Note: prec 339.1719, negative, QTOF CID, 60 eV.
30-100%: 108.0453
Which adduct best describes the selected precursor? [M-H]-. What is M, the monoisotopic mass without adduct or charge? 340.1787. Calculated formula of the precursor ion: C20H23N2O3-. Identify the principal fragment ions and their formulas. 108.0453 C6H6NO-. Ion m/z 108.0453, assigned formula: C6H6NO-. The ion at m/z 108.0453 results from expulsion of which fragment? C14H17NO2. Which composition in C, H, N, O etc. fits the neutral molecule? C20H24N2O3. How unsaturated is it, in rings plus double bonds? 10. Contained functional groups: amide; alcohol; benzene ring; pyridine; piperidine. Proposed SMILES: Cc1cc(O)nc(C(=O)N2CCC(CO)(Cc3ccccc3)CC2)c1.
